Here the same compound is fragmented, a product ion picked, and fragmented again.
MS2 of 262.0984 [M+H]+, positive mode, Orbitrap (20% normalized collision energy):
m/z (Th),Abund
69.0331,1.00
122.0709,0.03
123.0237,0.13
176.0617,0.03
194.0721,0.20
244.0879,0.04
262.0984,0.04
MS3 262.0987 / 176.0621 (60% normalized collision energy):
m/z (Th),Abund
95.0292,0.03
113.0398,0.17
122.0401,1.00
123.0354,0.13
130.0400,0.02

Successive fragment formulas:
C13H13FN3O2+, minus C4H6O2 gives C9H7FN3+
1. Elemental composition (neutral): C13H12FN3O2
2. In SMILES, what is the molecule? O=C(NCc1noc(-c2ccc(F)cc2)n1)C1CC1
3. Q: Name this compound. N-{[5-(4-fluorophenyl)-1,2,4-oxadiazol-3-yl]methyl}cyclopropanecarboxamide
